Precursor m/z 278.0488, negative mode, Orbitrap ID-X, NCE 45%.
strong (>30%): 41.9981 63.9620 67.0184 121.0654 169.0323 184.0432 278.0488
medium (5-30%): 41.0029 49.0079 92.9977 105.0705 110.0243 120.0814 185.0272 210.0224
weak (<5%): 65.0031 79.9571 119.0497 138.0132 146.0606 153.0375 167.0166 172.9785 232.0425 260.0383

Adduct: [M-H]-
Formula: C13H13NO4S
Smiles: c1(C)cc(S(=O)(=O)NC(=O)c2ccco2)ccc1C
